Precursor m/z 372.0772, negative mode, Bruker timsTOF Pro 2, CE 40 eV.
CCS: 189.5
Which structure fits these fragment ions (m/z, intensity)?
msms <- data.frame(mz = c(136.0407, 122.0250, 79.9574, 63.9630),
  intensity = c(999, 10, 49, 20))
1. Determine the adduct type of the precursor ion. [M-H]-
2. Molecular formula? C16H15N5O4S
3. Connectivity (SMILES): O=[N+]([O-])c1ccc(CS(=O)(=O)NCc2ccc(-n3cccn3)nc2)cc1
